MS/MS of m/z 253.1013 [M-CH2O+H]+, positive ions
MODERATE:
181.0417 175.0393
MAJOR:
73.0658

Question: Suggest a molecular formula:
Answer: C13H18N2O3S
Question: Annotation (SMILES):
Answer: COCC(CSc1nc2ccc(OC)cc2[nH]1)OC
Question: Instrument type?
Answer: Bruker timsTOF Pro 2
Question: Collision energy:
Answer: 20 eV
Question: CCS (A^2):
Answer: 154.3
